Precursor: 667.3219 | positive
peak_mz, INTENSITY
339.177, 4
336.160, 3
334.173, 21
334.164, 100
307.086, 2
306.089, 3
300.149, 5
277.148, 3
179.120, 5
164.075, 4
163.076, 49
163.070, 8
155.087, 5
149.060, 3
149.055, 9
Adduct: [2M+H]+
Neutral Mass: 333.1576
Formula: C18H23NO5
Fragments: 334.164 C18H24NO5+, 163.076 C10H11O2+, 149.060 C9H9O2+
Smiles: COc1c(C)cc(C(=O)N2CC3COCCC3(C(=O)O)C2)cc1C
Name: (3aS,7aS)-2-(4-methoxy-3,5-dimethylbenzoyl)-octahydropyrano[3,4-c]pyrrole-7a-carboxylic acid
Instrument: Bruker timsTOF Pro 2
Collision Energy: 40 eV
Ccs: 256.6
